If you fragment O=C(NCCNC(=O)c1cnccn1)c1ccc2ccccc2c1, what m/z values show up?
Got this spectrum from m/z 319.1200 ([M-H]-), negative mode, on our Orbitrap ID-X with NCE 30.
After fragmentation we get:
Mz = np.array([41.998,122.035,170.060,319.119])
RelativeIntensity = np.array([99,100,37,47])
assignment = ["CNO-","","","C18H15N4O2-"]
